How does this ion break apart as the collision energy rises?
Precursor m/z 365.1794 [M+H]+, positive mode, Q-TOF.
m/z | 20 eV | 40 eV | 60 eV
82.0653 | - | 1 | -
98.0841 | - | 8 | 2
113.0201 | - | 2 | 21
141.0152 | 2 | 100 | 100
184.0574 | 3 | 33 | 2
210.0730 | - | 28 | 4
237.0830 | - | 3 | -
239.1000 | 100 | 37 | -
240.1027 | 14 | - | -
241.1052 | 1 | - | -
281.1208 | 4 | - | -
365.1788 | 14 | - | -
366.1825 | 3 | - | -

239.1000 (C12H13F2N2O+) rules the low-energy spectrum, and 141.0152 (C7H3F2O+) rules the high-energy one.
Question: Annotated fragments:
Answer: 239.1000 C12H13F2N2O+; 210.0730 C11H10F2NO+; 184.0574 C9H8F2NO+; 141.0152 C7H3F2O+; 113.0201 C6H3F2+
Question: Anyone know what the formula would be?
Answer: C18H22F2N4O2
Question: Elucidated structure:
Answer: CC(C)Cc1nc(CN2CCN(C(=O)c3cc(F)ccc3F)CC2)no1
